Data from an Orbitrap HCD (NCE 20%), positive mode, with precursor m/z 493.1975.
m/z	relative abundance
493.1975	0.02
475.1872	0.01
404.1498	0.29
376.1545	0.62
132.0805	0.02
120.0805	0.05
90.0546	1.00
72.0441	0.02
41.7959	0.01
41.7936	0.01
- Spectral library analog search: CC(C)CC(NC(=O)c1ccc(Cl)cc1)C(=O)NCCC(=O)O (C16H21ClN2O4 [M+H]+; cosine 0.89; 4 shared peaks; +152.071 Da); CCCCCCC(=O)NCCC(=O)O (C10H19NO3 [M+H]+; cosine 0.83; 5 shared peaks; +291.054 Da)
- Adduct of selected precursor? [M+H]+
- What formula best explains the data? C27H28N2O7
- Which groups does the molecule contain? carboxylic acid; amide; benzene ring
- Any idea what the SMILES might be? Cc1c(OCC(=O)NC(Cc2ccccc2)C(=O)NCCC(=O)O)ccc2c3c(c(=O)oc12)CCC3
- Any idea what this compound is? EiM07-17364
